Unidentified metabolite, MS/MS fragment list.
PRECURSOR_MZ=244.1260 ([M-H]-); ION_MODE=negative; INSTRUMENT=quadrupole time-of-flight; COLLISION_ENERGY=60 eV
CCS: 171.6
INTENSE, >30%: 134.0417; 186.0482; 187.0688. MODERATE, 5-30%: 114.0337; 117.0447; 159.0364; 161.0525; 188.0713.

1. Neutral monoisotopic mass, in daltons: 245.1328
2. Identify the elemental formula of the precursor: C14H15FN3-
3. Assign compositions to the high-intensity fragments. 187.0688 C11H8FN2-; 186.0482 C10H5FN3-; 161.0525 C9H6FN2-; 159.0364 C9H4FN2-; 117.0447 C7H5N2-
4. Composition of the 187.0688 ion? C11H8FN2-
5. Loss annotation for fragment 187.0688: C3H7N
6. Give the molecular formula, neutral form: C14H16FN3
7. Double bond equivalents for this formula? 8
8. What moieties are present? secondary amine, benzene ring, piperidine, imidazole, aryl fluoride
9. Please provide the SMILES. Fc1cccc(-c2c[nH]c(C3CCCCN3)n2)c1
